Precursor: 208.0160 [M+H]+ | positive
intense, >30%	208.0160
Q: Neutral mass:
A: 207.0087
Q: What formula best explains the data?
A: C10H6ClNO2
Q: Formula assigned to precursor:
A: C10H7ClNO2+
Q: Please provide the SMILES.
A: O=C(O)c1ccc2ncccc2c1Cl
Q: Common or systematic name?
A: 5-Chloroquinoline-6-carboxylic acid
Q: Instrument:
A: Orbitrap ID-X
Q: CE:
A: NCE 20%
